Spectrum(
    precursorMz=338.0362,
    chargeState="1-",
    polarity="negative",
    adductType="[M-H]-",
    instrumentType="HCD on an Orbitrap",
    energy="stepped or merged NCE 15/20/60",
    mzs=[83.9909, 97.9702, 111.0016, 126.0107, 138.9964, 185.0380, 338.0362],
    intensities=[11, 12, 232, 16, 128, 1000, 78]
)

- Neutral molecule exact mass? 339.0444
- Neutral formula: C14H14ClN3O3S
- Predicted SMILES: CCOC(=O)c1sc(NC(=O)Nc2cccc(Cl)c2)nc1C
